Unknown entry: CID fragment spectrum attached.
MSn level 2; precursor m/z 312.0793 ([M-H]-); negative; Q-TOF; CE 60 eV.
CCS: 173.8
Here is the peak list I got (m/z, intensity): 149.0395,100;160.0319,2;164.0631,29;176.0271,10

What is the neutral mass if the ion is [M-H]-? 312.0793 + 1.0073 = 313.0866 Da.
Got 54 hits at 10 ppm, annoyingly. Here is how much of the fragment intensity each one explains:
C17H16NO3P -0.7 ppm, 100%
C16H12FN3O3 +1.0 ppm, 100%
C19H11N3O2 +4.6 ppm, 100%
C14H9F2N7 -6.9 ppm, 100%
C14H12ClN7 +7.4 ppm, 100%
Fragment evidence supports C16H12FN3O3 and C19H11N3O2 equally; accepted formula C16H12FN3O3 at +1.0 ppm with RDBE 12.
Fragment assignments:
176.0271 C8H3FN3O-, loss of C8H8O2
164.0631 C8H7FN3-, loss of C8H4O3
Structure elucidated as Cn1c(NC(=O)c2cccc(C(=O)O)c2)nc2cc(F)ccc21; its formula is C16H12FN3O3.
